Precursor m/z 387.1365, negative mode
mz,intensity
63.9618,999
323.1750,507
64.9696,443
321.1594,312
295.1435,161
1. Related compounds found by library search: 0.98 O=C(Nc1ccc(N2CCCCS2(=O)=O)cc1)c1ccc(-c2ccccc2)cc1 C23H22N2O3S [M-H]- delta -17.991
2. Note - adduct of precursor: [M-H]-
3. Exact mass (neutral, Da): 388.1457
4. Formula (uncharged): C20H24N2O4S
5. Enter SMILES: N1(c2ccc(NC(=O)CCc3ccc(OC)cc3)cc2)CCCCS1(=O)=O
6. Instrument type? Orbitrap ID-X
7. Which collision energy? NCE 30%
